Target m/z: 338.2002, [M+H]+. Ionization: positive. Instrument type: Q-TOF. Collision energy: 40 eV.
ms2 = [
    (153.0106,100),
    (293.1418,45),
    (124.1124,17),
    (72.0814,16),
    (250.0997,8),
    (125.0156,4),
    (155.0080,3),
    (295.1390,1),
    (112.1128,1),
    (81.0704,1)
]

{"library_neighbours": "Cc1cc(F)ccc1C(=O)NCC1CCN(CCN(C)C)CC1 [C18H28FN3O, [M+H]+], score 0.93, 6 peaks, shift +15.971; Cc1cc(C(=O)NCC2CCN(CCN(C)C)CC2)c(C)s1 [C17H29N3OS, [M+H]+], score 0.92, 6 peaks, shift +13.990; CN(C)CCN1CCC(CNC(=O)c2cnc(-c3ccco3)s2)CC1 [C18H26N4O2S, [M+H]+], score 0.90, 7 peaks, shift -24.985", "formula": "C18H28ClN3O", "precursor_ion": "C18H29ClN3O+", "fragments": "293.1418 C16H22ClN2O+; 153.0106 C8H6ClO+; 124.1124 C8H14N+", "smiles": "Cc1cccc(C(=O)NCC2CCN(CCN(C)C)CC2)c1Cl"}
